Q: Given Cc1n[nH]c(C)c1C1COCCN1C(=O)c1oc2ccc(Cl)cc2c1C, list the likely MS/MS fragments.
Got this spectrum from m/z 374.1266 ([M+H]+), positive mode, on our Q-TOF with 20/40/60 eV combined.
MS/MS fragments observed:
BEGIN PEAKS
MZ 193.0061 INT 1000 = C10H6ClO2+
MZ 374.1270 INT 581 = C19H21ClN3O3+
MZ 278.0587 INT 145 = C14H13ClNO3+
MZ 236.0482 INT 138 = C12H11ClNO2+
MZ 137.0160 INT 99 = C8H6Cl+
MZ 102.0470 INT 62 = C8H6+
MZ 139.0875 INT 34 = C7H11N2O+
MZ 101.0394 INT 34 = C8H5+
END PEAKS
Collision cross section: 196.0
